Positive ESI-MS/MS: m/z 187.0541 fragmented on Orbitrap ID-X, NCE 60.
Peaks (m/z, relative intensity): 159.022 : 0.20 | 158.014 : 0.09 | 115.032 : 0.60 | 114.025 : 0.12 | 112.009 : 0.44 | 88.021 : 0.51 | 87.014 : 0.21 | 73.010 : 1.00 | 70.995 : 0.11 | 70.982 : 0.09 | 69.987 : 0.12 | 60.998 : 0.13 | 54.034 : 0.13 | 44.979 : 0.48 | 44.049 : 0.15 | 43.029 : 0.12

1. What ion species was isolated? [M+H]+
2. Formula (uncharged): C7H10N2O2S
3. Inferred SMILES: CCNc1nc(C)c(C(=O)O)s1
